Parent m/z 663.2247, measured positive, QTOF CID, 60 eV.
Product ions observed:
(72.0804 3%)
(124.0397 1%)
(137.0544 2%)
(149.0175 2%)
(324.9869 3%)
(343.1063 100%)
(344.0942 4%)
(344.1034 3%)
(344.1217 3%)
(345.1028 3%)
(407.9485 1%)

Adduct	[2M+Na]+
Neutral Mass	320.1170
Formula	C14H19F3N2OS
Groups	urea; thiophene; trifluoromethyl
Smiles	FC(F)(F)C1CCC(NC(=O)NCCc2cccs2)CC1
